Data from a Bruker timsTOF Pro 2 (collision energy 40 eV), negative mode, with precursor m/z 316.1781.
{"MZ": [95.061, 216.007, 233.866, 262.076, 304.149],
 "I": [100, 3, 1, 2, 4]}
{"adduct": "[M-H]-", "candidate_formulas": "C16H23N5O2 (+0.6 ppm), C11H26F3N5S (-2.3 ppm), C13H24FN5O3 (-3.0 ppm); 15 CHNOPSFCl formulas within 10 ppm", "formula": "C16H23N5O2", "smiles": "n1cc(C2OCCCC2CNC(=O)c2n[nH]c(C)c2C)cn1C", "name": "4,5-dimethyl-N-{[(2R,3S)-2-(1-methyl-1H-pyrazol-4-yl)oxan-3-yl]methyl}-1H-pyrazole-3-carboxamide"}
